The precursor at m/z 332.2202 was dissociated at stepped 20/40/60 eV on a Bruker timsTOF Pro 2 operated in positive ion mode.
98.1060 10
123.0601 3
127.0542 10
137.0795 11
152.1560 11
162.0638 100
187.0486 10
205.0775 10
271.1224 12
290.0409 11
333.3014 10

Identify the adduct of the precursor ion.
[M+H]+
So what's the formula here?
C16H25N7O
Substructure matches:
tertiary amine, morpholine, pyrazole
Structure, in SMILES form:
CCN1CCOC(CNc2nnc(C)c(C)n2)C1c1ccnn1C
Best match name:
N-{[(2S,3S)-4-ethyl-3-(1-methyl-1H-pyrazol-5-yl)morpholin-2-yl]methyl}-5,6-dimethyl-1,2,4-triazin-3-amine
